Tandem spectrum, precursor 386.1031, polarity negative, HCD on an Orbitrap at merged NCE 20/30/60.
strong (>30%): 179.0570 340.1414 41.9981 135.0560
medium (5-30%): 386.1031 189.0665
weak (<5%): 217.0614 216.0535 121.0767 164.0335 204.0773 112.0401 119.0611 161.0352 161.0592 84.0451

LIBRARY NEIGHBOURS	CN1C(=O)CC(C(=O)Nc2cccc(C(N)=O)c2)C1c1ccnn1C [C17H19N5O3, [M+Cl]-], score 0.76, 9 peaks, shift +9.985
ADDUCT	[M-H]-
FORMULA	C18H18ClN5O3
DIAGNOSTIC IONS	41.9981 = cyanate
SMILES	Cn1ccnc1C1(CNC(=O)C2CC2c2ccc(Cl)cc2)NC(=O)NC1=O
